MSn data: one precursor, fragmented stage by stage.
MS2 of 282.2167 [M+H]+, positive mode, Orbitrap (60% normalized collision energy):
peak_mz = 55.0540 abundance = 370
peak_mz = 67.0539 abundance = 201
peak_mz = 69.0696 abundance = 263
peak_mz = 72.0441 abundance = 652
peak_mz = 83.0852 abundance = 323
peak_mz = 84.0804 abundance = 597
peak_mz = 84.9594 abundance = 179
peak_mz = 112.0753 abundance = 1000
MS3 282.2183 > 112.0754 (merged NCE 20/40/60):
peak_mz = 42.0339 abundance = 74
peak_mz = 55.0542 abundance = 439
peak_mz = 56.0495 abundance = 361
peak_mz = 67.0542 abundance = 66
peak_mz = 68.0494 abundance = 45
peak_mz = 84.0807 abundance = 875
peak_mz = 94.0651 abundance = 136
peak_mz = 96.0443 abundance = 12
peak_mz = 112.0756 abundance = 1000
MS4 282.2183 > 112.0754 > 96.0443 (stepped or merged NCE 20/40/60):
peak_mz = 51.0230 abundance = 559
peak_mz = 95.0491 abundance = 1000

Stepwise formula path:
C15H28N3O2+ -(C9H18N2O)-> C6H10NO+ -(CH4)-> C5H6NO+
FORMULA	C15H27N3O2
SMILES	CN(C)C(=O)N1CCC(C(=O)NC2CCCCC2)CC1
